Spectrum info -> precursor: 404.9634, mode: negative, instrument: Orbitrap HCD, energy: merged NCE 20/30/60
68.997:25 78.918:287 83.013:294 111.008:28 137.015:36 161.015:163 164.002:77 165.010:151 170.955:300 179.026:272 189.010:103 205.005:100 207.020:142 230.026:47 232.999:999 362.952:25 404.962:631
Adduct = [M-H]-
Formula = C17H12BrClN2O3
Diagnostic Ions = 78.918 = bromide
Smiles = CC(=O)C1=C(O)C(=O)N(c2ccc(Br)cn2)C1c1ccc(Cl)cc1
